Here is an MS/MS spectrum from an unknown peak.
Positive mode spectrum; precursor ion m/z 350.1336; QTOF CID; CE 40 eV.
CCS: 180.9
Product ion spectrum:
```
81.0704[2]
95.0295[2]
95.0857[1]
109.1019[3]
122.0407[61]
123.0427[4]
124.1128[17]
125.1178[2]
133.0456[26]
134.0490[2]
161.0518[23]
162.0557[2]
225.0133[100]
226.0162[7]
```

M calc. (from [M+H]+): 350.1336 - 1.0073 = 349.1263 Da
73 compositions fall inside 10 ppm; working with C17H20FN3O2S (+0.9 ppm; RDBE 9).
Main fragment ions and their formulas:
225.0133 C9H6FN2O2S+, loss of C8H15N
161.0518 C9H6FN2+, loss of C8H15NO2S
124.1128 C8H14N+, loss of C9H7FN2O2S
Candidate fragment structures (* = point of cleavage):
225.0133 *S(=O)(=O)c1cnn(-c2ccccc2F)c1
161.0518 *c1cnn(-c2ccccc2F)c1
124.1128 *N1CCC2(CCCC2)C1
What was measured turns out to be O=S(=O)(c1cnn(-c2ccccc2F)c1)N1CCC2(CCCC2)C1, i.e. C17H20FN3O2S.
